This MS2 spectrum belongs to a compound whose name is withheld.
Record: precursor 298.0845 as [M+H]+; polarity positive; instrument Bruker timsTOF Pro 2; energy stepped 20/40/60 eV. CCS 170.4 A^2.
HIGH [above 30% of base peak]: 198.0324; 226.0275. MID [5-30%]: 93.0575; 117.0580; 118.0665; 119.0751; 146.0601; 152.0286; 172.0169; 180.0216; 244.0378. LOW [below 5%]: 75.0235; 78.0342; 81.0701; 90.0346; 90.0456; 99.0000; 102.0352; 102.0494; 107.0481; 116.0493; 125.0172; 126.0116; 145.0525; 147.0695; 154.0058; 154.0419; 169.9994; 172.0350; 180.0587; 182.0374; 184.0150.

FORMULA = C14H16ClNO4
SMILES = CC(OCC1CC1)C(=O)Nc1ccc(Cl)c(C(=O)O)c1
NAME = 2-chloro-5-[2-(cyclopropylmethoxy)propanamido]benzoic acid
